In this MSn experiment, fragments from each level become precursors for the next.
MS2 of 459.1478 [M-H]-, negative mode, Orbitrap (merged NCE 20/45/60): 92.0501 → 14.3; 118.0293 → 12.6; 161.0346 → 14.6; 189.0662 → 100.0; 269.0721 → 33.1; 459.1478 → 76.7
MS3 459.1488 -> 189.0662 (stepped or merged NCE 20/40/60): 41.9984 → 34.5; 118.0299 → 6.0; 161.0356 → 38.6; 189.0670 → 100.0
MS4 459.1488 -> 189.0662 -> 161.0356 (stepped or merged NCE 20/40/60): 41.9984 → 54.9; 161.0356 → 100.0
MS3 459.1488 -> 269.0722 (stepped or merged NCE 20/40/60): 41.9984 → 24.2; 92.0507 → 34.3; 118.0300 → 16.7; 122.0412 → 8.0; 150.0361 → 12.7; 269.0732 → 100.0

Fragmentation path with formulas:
C25H20FN4O4- -(C15H11FN2O2)-> C10H9N2O2- -(C2H4)-> C8H5N2O2-
formula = C25H21FN4O4
smiles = Fc1ccc(CNC(=O)c2ccc(NC(=O)c3ccc4c(=O)n(CC)c(=O)[nH]c4c3)cc2)cc1
name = 3-ethyl-N-(4-{[(4-fluorophenyl)methyl]carbamoyl}phenyl)-2,4-dioxo-1,2,3,4-tetrahydroquinazoline-7-carboxamide
